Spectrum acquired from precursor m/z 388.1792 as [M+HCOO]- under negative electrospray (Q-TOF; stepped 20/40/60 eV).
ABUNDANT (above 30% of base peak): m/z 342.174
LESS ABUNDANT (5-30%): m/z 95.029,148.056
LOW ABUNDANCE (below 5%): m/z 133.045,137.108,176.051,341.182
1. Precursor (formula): C19H23FN5O3-
2. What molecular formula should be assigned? C18H22FN5O
3. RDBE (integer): 10
4. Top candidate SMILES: O=C(NC1CCc2c(F)cccc21)N1CCC(Cn2ccnn2)CC1
